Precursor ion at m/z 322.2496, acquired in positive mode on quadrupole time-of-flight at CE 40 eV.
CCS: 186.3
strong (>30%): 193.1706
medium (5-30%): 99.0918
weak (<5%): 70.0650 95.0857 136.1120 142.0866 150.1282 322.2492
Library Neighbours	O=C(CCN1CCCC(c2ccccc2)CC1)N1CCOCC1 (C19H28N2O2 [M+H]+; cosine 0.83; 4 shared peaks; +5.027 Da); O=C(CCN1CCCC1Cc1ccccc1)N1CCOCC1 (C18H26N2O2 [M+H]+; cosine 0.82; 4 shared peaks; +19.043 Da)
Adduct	[M+H]+
Neutral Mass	321.2416
Formula	C18H31N3O2
Rdbe	5
Smiles	O=C(CCN1CCN(C2CC3CCC2C3)CC1)N1CCOCC1
Name	3-(4-{bicyclo[2.2.1]heptan-2-yl}piperazin-1-yl)-1-(morpholin-4-yl)propan-1-one
